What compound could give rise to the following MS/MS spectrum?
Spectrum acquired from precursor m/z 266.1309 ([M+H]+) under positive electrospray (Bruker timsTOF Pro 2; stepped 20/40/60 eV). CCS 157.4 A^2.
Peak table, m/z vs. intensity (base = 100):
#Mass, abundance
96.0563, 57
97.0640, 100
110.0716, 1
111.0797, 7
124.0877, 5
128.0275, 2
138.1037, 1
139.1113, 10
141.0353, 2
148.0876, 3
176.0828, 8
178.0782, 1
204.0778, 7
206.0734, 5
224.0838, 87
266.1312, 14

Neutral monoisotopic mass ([M+H]+): 266.1309 - 1.0073 = 265.1236 Da
Accurate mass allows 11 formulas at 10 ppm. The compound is C13H16FN3O2 (+3.7 ppm, 7 rings plus double bonds).
Observed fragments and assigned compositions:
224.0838 C10H11FN3O2+, loss of propene (C3H6)
206.0734 C10H9FN3O+, loss of C3H8O
204.0778 C10H10N3O2+, loss of C3H7F
139.1113 C9H15O+, loss of C4H2FN3O
Result: 5-{[4-fluoro-2-(propan-2-yloxy)phenoxy]methyl}-1-methyl-1H-1,2,4-triazole | C13H16FN3O2 | n1cnn(C)c1COc1ccc(F)cc1OC(C)C
